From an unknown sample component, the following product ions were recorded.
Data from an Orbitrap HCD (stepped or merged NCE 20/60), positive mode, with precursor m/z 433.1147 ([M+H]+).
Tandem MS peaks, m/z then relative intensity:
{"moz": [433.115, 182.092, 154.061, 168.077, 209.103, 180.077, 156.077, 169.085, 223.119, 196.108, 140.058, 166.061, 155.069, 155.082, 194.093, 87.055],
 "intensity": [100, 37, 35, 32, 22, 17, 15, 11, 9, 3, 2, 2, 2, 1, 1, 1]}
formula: C17H19F3N4O4S
groups: methoxy; aniline nitrogen; sulfonamide; benzene ring; piperazine; pyrimidine; trifluoromethyl
smiles: FC(F)(F)c1ccc(S(=O)(=O)N2CCN(c3cc(OC)nc(OC)n3)CC2)cc1
